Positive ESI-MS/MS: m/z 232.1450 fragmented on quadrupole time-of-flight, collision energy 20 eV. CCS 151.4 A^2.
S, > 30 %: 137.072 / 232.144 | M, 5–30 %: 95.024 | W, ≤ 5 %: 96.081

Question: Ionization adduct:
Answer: [M+H-H2O]+
Question: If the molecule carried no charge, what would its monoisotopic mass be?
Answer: 249.1477
Question: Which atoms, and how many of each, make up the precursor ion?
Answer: C13H18N3O+
Question: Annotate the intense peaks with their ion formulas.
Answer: 137.072 C7H9N2O+, 95.024 C4H3N2O+
Question: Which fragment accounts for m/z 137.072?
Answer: C7H9N2O+
Question: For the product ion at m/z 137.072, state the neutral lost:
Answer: C6H9N
Question: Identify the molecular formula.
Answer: C13H19N3O2
Question: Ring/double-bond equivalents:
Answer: 6
Question: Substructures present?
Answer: amide, alcohol, pyrrolidine, pyrazole
Question: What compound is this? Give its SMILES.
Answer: C1CC12CN(C(=O)c1ccn(C(C)C)n1)CC2O
